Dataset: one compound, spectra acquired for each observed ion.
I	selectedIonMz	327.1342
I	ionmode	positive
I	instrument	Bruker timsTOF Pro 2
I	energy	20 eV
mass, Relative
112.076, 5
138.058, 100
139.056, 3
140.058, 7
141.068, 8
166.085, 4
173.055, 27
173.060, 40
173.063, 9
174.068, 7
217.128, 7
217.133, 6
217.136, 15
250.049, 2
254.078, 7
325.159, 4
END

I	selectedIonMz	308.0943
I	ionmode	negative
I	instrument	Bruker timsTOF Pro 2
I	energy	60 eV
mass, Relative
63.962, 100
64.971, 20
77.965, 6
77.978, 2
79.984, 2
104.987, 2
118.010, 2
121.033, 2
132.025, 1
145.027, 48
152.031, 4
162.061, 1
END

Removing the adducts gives 309.1004 from 327.1342 as [M+NH4]+; 309.1016 from 308.0943 as [M-H]-.
Provide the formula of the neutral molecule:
C13H18F3NO2S
Assign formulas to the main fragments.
from the [M-H]- precursor, 152.031 C8H4F2N-, 145.027 C7H4F3-, 77.965 NO2S-, 64.971 HO2S-, 63.962 O2S-
Annotated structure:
O=S(=O)(CCCC)NC(C)c1cccc(C(F)(F)F)c1
